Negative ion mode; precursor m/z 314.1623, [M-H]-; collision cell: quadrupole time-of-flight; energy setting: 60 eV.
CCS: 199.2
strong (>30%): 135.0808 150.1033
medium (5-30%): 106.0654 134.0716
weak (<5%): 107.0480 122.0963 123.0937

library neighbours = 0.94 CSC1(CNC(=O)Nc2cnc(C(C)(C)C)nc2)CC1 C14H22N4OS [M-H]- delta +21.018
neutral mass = 315.1695
formula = C16H21N5O2
smiles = Cc1noc(C2CC2)c1NC(=O)Nc1ccc(C(C)(C)C)nn1
name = 1-(6-tert-butylpyridazin-3-yl)-3-(5-cyclopropyl-3-methyl-1,2-oxazol-4-yl)urea
